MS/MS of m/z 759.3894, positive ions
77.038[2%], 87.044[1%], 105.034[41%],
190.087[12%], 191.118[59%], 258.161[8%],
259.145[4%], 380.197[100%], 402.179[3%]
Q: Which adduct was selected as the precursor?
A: [2M+H]+
Q: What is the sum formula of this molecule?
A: C22H25N3O3
Q: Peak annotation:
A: 380.197 C22H26N3O3+; 259.145 C15H19N2O2+; 258.161 C15H20N3O+; 191.118 C11H15N2O+; 190.087 C11H12NO2+; 105.034 C7H5O+
Q: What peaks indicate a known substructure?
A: 105.034 = benzoyl
Q: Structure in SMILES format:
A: Cc1cc(NC(=O)CCCNC(=O)c2ccccc2)ccc1N1CCCC1=O
Q: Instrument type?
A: Bruker timsTOF Pro 2
Q: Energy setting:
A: 20/40/60 eV combined
Q: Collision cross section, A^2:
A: 270.1
